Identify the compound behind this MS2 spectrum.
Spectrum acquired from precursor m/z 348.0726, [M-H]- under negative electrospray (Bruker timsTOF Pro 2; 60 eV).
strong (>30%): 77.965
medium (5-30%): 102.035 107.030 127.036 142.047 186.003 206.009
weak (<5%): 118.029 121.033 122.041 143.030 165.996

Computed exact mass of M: 349.0796
Which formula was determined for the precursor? C14H16F2NO5S-
Which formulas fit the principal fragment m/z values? 206.009 C7H6F2NO2S-; 186.003 C7H5FNO2S-; 127.036 C7H5F2-; 107.030 C7H4F-; 102.035 C7H4N-; 77.965 NO2S-
Fragment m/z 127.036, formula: C7H5F2-
The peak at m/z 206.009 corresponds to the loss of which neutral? C7H10O3
Q: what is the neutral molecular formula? C14H17F2NO5S
Unsaturation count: 6
Groups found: carboxylic acid; sulfonamide; benzene ring; aryl fluoride
Q: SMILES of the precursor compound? Cc1ccc(S(=O)(=O)NCC2(C(=O)O)CCOCC2)c(F)c1F
